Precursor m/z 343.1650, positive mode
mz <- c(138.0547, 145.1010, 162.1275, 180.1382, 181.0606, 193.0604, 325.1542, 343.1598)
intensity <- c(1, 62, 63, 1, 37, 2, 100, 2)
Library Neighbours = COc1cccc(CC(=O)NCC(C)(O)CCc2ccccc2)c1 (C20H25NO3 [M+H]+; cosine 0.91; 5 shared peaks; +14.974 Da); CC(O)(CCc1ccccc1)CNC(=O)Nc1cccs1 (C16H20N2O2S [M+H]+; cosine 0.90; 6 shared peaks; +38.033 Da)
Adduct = [M+H]+
Candidate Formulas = C19H22N2O4 (-0.7 ppm), C20H23FN2S (+3.3 ppm), C10H21F3N8S (+4.5 ppm); 28 CHNOPSFCl formulas within 5 ppm
Formula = C19H22N2O4
Precursor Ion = C19H23N2O4+
Rdbe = 10
Smiles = CC(O)(CCc1ccccc1)CNC(=O)Nc1ccc2c(c1)OCO2
Instrument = Orbitrap ID-X
Collision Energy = NCE 20
